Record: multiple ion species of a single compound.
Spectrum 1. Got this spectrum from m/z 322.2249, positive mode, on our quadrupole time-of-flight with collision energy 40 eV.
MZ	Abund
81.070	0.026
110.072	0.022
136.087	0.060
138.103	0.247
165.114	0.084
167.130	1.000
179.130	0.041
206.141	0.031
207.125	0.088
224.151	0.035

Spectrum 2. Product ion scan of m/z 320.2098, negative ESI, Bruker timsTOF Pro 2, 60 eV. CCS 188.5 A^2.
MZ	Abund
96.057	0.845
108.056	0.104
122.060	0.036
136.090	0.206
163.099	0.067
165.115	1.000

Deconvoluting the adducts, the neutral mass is 321.2176 from 322.2249 as [M+H]+; 321.2171 from 320.2098 as [M-H]-.
Give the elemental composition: C16H27N5O2. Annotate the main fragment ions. from the [M-H]- precursor, 165.115 C8H13N4-; 163.099 C8H11N4-; 136.090 C7H10N3-; 108.056 C5H6N3-; 96.057 C4H6N3-. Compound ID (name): 4-methyl-N-{2-[3-(5-methyl-1H-1,2,4-triazol-3-yl)piperidin-1-yl]-2-oxoethyl}pentanamide. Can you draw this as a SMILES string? Cc1nc(C2CCCN(C(=O)CNC(=O)CCC(C)C)C2)n[nH]1.
